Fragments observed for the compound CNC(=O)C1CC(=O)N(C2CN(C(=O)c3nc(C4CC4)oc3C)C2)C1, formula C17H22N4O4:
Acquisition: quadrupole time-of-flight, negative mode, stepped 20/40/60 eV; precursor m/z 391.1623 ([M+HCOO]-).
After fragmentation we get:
{"mzs": [112.0401, 117.0362, 117.0325, 324.1114, 323.1069],
 "intensities": [100, 16, 15, 11, 8]}
